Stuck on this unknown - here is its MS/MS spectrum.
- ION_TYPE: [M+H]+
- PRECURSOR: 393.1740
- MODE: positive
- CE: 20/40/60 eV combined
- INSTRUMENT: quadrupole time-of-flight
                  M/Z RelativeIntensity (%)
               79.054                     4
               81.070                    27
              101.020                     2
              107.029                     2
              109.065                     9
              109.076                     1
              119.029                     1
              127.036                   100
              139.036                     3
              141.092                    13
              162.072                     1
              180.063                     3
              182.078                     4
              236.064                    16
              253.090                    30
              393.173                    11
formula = C19H22F2N4O3
smiles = COC(=O)C1CCC(NC(=O)c2nnn(Cc3ccc(F)cc3F)c2C)CC1
